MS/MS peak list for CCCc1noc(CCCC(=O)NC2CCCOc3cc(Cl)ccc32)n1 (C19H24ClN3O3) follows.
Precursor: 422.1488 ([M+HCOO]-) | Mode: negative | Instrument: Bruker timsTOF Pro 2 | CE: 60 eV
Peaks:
big peaks [> 30 %] at m/z 179.026 [C10H8ClO-] / 168.021 [C8H7ClNO-] / 161.049.
mid-size peaks [5–30 %] at m/z 126.995 [C6H4ClO-] / 154.006 [C7H5ClNO-] / 143.051 [C10H7O-] / 151.989 [C7H3ClNO-].
small peaks [≤ 5 %] at m/z 119.038 / 167.027 [C9H8ClO-] / 197.026 / 155.015 / 195.061 / 93.036 [C6H5O-] / 91.019 [C6H3O-].
Collision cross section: 208.9
